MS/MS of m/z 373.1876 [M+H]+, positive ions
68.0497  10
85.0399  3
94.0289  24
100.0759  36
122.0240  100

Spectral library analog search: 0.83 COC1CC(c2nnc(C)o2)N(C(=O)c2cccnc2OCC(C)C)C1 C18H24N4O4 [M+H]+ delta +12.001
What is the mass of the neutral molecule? 372.1798
Candidate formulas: C19H24N4O4 (+1.5 ppm), C12H29N4O7P (+7.9 ppm), C17H31F3OS2 (+9.4 ppm); 71 CHNOPSFCl formulas within 10 ppm
Formula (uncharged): C19H24N4O4
Predicted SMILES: COC1CC(c2nnc(C)o2)N(C(=O)c2ccc(OC3CCCC3)nc2)C1
Which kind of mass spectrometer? Bruker timsTOF Pro 2
Which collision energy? 60 eV
CCS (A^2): 192.6
